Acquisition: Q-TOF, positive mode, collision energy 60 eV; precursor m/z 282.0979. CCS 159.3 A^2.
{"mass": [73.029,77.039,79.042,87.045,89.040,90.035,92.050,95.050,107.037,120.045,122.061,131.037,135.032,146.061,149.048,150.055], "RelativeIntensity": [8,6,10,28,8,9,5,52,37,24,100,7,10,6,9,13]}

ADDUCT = [M+H]+
CANDIDATE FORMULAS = C13H15NO6 (+2.4 ppm), C11H20FNO2S2 (-4.7 ppm), C7H16FN7S2 (+4.8 ppm); 23 CHNOPSFCl formulas within 10 ppm
FORMULA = C13H15NO6
FRAGMENTS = 122.061 C7H8NO+; 120.045 C7H6NO+; 107.037 C6H5NO+; 95.050 C6H7O+; 87.045 C4H7O2+
SMILES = COc1ccc(NC(=O)C2COCCO2)c(C(=O)O)c1
NAME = 2-(1,4-dioxane-2-amido)-5-methoxybenzoic acid
